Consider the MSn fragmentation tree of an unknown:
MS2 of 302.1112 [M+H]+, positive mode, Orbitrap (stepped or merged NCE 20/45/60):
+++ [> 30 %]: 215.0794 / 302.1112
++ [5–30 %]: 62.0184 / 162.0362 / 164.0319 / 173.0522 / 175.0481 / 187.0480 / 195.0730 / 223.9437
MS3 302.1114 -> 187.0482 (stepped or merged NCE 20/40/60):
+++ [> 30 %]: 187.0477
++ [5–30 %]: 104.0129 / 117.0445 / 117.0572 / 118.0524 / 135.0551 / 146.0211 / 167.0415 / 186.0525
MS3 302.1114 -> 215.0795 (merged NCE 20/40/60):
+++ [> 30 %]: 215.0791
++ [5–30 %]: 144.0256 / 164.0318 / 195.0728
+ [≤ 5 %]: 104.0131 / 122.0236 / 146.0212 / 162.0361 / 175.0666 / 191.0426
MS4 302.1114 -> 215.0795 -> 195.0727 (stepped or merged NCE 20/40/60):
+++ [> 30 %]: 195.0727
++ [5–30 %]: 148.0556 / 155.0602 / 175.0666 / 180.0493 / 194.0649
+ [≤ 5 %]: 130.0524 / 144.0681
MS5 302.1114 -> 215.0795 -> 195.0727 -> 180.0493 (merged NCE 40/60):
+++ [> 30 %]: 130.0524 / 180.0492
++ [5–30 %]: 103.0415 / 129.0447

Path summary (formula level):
C13H15F3N3O2+ -(C5H9NO2)-> C8H6F3N2+
C13H15F3N3O2+ -(C3H5NO2)-> C10H10F3N2+ -(FH)-> C10H9F2N2+ -(CH3)-> C9H6F2N2+
1. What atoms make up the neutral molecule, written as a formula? C13H14F3N3O2
2. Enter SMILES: O=C1OCCN1C1CCN(c2cccc(C(F)(F)F)n2)C1
